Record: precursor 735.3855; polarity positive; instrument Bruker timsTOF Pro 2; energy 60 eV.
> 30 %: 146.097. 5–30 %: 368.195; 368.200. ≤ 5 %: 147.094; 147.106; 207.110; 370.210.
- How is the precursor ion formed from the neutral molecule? [2M+H]+
- Monoisotopic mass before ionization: 367.1896
- Which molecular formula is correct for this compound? C21H25N3O3
- What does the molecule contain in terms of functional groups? amide, methoxy, tertiary amine, benzene ring
- Resolved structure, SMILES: COc1cccc(NC(=O)CN(C)C(=O)CN2CCc3ccccc3C2)c1
- Name: N-(3-methoxyphenyl)-2-[N-methyl-2-(1,2,3,4-tetrahydroisoquinolin-2-yl)acetamido]acetamide
